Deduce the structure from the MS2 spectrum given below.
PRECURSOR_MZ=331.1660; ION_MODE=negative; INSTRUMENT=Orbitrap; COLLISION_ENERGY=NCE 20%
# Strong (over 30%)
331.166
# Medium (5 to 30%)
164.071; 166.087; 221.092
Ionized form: [M-H]-. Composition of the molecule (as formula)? C18H24N2O4. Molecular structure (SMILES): N(C(=O)CNC(=O)C1CCCCC1)c1ccc(C(=O)OC)cc1C.
